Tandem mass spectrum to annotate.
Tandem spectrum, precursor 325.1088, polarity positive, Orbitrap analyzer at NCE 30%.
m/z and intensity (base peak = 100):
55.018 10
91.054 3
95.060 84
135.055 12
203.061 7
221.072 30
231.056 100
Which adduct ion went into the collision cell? [M+H]+
Exact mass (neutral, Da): 324.1023
Write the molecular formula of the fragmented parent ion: C17H14FN4O2+
Main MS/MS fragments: 231.056 C12H8FN2O2+, 203.061 C11H8FN2O+, 135.055 C7H7N2O+, 95.060 C5H7N2+
Identify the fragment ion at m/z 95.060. C5H7N2+
The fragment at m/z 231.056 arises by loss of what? C5H6N2
MolecularFormula: C17H13FN4O2
Calculate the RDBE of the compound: 13
What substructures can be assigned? amide, benzene ring, pyridine, pyrimidine, aryl fluoride
Give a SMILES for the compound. O=C(Cn1cnc(-c2ccc(F)cc2)cc1=O)Nc1ccccn1
